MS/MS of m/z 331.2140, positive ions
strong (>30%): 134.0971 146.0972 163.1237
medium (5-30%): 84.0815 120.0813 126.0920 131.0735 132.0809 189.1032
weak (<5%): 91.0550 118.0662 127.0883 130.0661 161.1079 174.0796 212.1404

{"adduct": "[M+H]+", "neutral_mass": "330.2056", "candidate_formulas": "C9H28FN8O2P (+3.1 ppm), C18H26N4O2 (+3.5 ppm), C15H30N4O2S (-6.7 ppm); 19 CHNOPSFCl formulas within 10 ppm", "formula": "C18H26N4O2", "diagnostic_ions": "84.0815 = tetrahydropyridinium (piperidine type)", "rdbe": "8", "name": "N-(1-acetylpiperidin-4-yl)-1-methyl-2,3,4,5-tetrahydro-1H-1,4-benzodiazepine-4-carboxamide", "smiles": "O=C(NC1CCN(C(C)=O)CC1)N1CCN(C)c2ccccc2C1", "instrument": "Bruker timsTOF Pro 2", "collision_energy": "40 eV", "ccs": "170.1"}
